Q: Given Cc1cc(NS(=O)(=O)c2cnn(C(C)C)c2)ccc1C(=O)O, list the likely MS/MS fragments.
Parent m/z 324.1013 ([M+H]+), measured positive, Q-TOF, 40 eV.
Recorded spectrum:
104.0498 / 10 = C7H6N+;
106.0654 / 47 = C7H8N+;
107.0733 / 54 = C7H9N+;
122.0606 / 16 = C7H8NO+;
130.9915 / 25 = C3H3N2O2S+;
132.0447 / 14 = C8H6NO+;
133.0525 / 78 = C8H7NO+;
134.0603 / 100 = C8H8NO+;
150.0551 / 11 = C8H8NO2+;
151.0630 / 37 = C8H9NO2+;
196.0067 / 33 = C8H6NO3S+;
264.0441 / 90 = C11H10N3O3S+
Collision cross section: 177.8
